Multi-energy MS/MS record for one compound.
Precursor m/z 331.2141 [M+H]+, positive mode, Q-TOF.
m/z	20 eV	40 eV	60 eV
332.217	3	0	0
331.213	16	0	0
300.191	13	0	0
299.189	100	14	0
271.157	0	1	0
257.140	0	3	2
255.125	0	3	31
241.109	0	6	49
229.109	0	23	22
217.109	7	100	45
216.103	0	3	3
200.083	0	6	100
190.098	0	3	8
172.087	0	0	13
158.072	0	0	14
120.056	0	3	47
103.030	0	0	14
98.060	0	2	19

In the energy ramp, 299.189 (C17H23N4O+) starts as the base peak and 200.083 (C11H10N3O+) ends as it.
FORMULA: C18H26N4O2
NAME: 2-{6-[(2-ethyl-2-methoxybutyl)amino]pyridin-3-yl}-5,6-dimethyl-3,4-dihydropyrimidin-4-one
SMILES: CCC(CC)(CNc1ccc(-c2nc(C)c(C)c(=O)[nH]2)cn1)OC
